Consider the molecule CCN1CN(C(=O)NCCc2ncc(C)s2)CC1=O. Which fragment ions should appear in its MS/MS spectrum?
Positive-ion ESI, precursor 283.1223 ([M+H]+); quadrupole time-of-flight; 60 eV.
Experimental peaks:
S (>30%) | 73.011, 113.030 [C5H7NS+], 126.038 [C6H8NS+]
M (5-30%) | 70.996
W (<5%) | 75.006, 100.022 [C4H6NS+], 112.021 [C5H6NS+], 115.026, 128.032, 128.036, 169.040, 169.045 [C7H9N2OS+]
CCS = 168.3
